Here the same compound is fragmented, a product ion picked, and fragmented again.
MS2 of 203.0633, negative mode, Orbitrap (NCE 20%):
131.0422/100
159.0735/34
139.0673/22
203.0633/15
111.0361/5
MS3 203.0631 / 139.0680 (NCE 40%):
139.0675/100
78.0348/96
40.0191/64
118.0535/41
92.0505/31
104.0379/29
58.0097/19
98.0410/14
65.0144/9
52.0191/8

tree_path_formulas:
C8H9F2N2O2-, minus CHFO2 gives C7H8FN2-
State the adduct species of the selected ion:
[M-H]-
Best-fit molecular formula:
C8H10F2N2O2
Q: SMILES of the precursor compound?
C(=O)(O)C(C)n1nc(C(F)F)cc1C
